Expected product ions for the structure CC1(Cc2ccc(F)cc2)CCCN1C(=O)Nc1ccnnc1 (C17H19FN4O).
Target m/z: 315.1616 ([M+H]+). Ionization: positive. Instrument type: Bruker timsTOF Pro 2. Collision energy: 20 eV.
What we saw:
Strong, above 30% of base peak: 194.1347, 220.1138, 315.1623. Medium, 5-30%: 84.0810, 96.0561, 122.0355. Weak, below 5%: 109.0449, 178.1031.
CCS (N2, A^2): 169.7
